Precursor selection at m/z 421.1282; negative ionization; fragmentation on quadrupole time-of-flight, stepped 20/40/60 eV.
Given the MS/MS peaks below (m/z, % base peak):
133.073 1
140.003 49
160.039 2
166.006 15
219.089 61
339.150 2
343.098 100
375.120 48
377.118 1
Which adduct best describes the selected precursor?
[M+HCOO]-
Exact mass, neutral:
376.1302
Precursor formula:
C19H22ClN4O5-
Determine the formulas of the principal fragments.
375.120 C18H20ClN4O3-; 343.098 C17H16ClN4O2-; 219.089 C10H11N4O2-; 166.006 C8H5ClNO-
m/z 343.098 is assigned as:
C17H16ClN4O2-
Neutral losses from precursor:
CH2O2 (formic acid from the adduct) to 375.120
Which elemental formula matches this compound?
C18H21ClN4O3
Sum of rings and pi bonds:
10
Which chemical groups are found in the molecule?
amide; methoxy; benzene ring; pyrazole; aryl chloride
Annotated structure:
COc1cccc(Cl)c1CC(=O)NCC1CCn2ncc(C(N)=O)c2C1
